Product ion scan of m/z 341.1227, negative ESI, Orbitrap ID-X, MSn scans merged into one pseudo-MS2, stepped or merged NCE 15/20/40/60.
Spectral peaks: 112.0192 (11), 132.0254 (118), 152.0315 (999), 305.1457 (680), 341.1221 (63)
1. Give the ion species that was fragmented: [M+Cl]-
2. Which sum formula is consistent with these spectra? C17H20F2N2O
3. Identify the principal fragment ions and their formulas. 305.1457 C17H19F2N2O-, 152.0315 C8H4F2N-, 132.0254 C8H3FN-
4. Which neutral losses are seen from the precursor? ClH (hydrogen chloride) to 305.1457
5. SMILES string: CC1(C)CCC(NC(=O)c2cc3c(F)cc(F)cc3[nH]2)CC1
